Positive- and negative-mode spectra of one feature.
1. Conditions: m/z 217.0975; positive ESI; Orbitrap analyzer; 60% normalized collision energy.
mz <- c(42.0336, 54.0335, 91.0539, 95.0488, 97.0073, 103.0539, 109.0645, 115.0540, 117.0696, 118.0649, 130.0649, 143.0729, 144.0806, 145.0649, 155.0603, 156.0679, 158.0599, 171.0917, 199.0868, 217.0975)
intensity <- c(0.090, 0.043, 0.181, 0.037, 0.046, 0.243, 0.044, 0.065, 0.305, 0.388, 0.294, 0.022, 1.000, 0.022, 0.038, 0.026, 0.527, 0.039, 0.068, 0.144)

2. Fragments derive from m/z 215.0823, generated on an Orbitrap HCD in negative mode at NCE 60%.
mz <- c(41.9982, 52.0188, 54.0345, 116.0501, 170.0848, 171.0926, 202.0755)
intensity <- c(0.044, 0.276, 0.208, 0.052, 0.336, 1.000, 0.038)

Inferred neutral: 216.0902 from 217.0975 as [M+H]+, 216.0896 from 215.0823 as [M-H]-
- Based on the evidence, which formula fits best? C12H12N2O2
- Which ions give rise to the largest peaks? from the [M+H]+ precursor, 199.0868 C12H11N2O+; 171.0917 C11H11N2+; 155.0603 C10H7N2+; 91.0539 C7H7+
- Structure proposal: Cc1cccc(-c2nc(C(=O)O)c(C)[nH]2)c1
